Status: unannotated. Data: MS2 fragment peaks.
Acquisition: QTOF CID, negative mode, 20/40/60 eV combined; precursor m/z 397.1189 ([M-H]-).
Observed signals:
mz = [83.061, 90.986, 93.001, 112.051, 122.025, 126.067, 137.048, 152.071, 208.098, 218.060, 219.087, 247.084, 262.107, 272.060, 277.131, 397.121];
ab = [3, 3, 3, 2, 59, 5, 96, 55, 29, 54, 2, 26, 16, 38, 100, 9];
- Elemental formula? C16H22N4O6S
- From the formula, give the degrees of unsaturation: 8
- Functional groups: amide; sulfone; methoxy; benzene ring
- Compound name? N-(3,4-dimethoxyphenyl)-2-[(5-hydroxy-4-propyl-4H-1,2,4-triazol-3-yl)sulfonyl]propanamide
- Please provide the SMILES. CCCn1c(O)nnc1S(=O)(=O)C(C)C(=O)Nc1ccc(OC)c(OC)c1
